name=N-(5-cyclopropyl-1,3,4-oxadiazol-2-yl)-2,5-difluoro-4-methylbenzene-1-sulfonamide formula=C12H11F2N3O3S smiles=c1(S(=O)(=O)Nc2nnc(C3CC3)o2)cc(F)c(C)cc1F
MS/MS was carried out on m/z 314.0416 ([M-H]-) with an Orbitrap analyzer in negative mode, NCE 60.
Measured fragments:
TALL, >30%: 107.030 / 127.036 | MEDIUM, 5-30%: 167.042 / 231.004 | SHORT, <5%: 103.968 / 163.031 / 164.039 / 171.026
